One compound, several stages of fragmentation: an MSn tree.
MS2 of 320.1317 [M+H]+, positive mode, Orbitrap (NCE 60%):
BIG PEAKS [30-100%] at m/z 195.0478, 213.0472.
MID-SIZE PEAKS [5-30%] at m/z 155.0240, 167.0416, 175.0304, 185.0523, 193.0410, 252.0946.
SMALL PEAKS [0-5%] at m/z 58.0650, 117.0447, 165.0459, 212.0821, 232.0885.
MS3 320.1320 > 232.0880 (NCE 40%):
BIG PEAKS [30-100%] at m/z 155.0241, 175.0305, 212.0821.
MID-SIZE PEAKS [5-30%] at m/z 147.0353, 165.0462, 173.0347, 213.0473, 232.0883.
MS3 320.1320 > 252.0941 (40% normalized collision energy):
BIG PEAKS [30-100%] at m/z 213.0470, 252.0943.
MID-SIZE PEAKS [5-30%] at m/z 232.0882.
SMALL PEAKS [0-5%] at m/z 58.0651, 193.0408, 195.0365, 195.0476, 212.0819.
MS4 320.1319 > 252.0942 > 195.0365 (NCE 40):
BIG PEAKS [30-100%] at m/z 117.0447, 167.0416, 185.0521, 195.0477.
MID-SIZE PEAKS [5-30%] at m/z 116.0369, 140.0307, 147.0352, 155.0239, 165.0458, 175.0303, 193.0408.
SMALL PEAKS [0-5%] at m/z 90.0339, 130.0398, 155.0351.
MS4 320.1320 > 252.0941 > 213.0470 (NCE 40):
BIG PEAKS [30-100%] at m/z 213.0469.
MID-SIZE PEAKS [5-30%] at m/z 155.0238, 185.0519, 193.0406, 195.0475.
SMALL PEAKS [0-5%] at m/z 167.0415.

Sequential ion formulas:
C15H16F2N5O+ -(C3H5FN2)-> C12H11FN3O+
C15H16F2N5O+ -(C3H4N2)-> C12H12F2N3O+ -(C3H7N)-> C9H5F2N2O+
C15H16F2N5O+ -(C3H4N2)-> C12H12F2N3O+ -(FH6N)-> C12H6FN2O+
formula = C15H15F2N5O
smiles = CN(CCn1cccn1)C(=O)c1cccc2[nH]c(C(F)F)nc12
